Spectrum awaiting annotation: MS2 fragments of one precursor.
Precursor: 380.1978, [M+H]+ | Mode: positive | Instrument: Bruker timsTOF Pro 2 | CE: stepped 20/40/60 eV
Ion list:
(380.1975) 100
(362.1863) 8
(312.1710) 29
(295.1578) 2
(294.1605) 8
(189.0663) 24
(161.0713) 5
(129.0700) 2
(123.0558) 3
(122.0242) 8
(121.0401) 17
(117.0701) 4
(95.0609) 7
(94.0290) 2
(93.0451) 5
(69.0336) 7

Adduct [M+H]+ -> M = 380.1978 - 1.0073 = 379.1905 Da
Formula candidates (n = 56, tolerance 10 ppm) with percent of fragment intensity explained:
C22H25N3O3 +2.5 ppm, 100%
C17H26ClN7O +4.7 ppm, 100%
C16H26N7O2P +5.2 ppm, 100%
Tied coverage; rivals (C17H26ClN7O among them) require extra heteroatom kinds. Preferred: C22H25N3O3, +2.5 ppm, RDBE 12.
Here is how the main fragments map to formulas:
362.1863 C22H24N3O2+, loss of water (H2O)
312.1710 C18H22N3O2+, loss of C4H4O
294.1605 C18H20N3O+, loss of C4H6O2
189.0663 C10H9N2O2+, loss of C12H17NO
121.0401 C6H5N2O+, loss of C16H21NO2
Structural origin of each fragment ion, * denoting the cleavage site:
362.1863 *CC1CN(C(=O)c2ccnc(NC(=O)C3CC3)c2)CCC1c1ccccc1
312.1710 *Nc1cc(C(=O)N2CCC(c3ccccc3)C(CO)C2)ccn1
294.1605 *CC1CN(C(=O)c2ccnc(N*)c2)CCC1c1ccccc1
189.0663 *C(=O)c1ccnc(NC(=O)C2CC2)c1
Our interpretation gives N-{4-[(3R,4R)-3-(hydroxymethyl)-4-phenylpiperidine-1-carbonyl]pyridin-2-yl}cyclopropanecarboxamide (C22H25N3O3): O=C(Nc1cc(C(=O)N2CCC(c3ccccc3)C(CO)C2)ccn1)C1CC1
